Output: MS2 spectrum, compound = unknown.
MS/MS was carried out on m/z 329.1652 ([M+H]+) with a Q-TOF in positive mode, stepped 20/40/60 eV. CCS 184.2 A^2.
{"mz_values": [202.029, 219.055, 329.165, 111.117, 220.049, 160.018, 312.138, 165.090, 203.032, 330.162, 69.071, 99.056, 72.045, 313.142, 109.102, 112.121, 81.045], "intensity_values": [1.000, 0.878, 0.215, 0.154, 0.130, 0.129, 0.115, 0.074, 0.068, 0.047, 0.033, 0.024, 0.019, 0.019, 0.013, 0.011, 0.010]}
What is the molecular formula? C14H24N4O3S
Elucidated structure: CC(C1CCCCC1)N(C)C(=O)Cn1cc(S(N)(=O)=O)cn1
Chemical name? N-(1-cyclohexylethyl)-N-methyl-2-(4-sulfamoyl-1H-pyrazol-1-yl)acetamide
